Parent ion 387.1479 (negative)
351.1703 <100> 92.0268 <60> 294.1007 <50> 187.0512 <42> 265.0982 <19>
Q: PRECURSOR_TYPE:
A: [M+Cl]-
Q: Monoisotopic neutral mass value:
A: 352.1787
Q: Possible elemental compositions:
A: C21H24N2O3 (-0.6 ppm), C13H28N4O5S (+1.3 ppm), C17H28F3O2P (+1.7 ppm); 21 CHNOPSFCl formulas within 5 ppm
Q: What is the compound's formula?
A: C21H24N2O3
Q: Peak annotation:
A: 351.1703 C21H23N2O3-, 294.1007 C17H14N2O3-, 265.0982 C16H13N2O2-, 187.0512 C10H7N2O2-
Q: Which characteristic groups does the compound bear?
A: amide, lactam, methoxy, benzene ring
Q: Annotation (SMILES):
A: COc1cccc(C(=O)Nc2ccc3c(c2)CCC(=O)N3CC(C)C)c1
Q: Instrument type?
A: Orbitrap ID-X, MSn scans merged into one pseudo-MS2
Q: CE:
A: merged NCE 15/20/40/60
